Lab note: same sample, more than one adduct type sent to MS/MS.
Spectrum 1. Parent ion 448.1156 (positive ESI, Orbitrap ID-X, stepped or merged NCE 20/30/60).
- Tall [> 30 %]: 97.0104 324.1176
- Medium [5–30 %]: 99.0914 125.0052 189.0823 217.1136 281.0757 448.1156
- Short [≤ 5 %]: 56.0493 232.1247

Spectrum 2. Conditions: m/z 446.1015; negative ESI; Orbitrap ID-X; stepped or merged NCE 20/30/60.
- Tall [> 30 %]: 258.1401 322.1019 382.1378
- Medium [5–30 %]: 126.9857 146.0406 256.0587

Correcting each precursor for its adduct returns 447.1083 from 448.1156 as [M+H]+; 447.1088 from 446.1015 as [M-H]-.
Formula: C21H22FN3O3S2
Fragments: from the [M-H]- precursor, 382.1378 C21H21FN3OS-, 322.1019 C18H16N3OS-, 258.1401 C15H17FN3-, 256.0587 C10H14N3OS2-
Name: 1-{4-[5-(4-FLUOROPHENYL)-4-METHYL-1,1-DIOXIDO-3-ISOTHIAZOLYL]-1,4-DIAZEPAN-1-YL}-2-(3-THIENYL)ETHANONE
Smiles: CC1=C(c2ccc(F)cc2)S(=O)(=O)N=C1N1CCCN(C(=O)Cc2ccsc2)CC1
